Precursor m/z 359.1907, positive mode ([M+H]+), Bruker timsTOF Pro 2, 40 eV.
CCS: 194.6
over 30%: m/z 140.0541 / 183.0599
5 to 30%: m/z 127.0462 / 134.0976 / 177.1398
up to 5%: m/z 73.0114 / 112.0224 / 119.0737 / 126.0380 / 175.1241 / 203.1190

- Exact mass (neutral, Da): 358.1827
- Peak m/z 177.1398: C11H17N2+
- How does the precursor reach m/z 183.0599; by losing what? C11H16N2
- Elemental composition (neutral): C19H26N4OS
- Substructure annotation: aniline nitrogen, urea, benzene ring, piperazine, thiazole
- Structure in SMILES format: c1(C)ccccc1N1CCN(C(=O)NCC(C)c2ncc(C)s2)CC1
